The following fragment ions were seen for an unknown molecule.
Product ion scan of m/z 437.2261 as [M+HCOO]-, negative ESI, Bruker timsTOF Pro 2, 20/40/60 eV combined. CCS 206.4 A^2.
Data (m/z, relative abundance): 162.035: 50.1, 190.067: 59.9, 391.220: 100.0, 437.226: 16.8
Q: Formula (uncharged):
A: C22H30F2N2O2
Q: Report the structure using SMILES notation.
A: C1CCC1(C(=O)N1CCC(C(=O)NC(C)C(C)C)CC1)c1ccc(F)cc1F
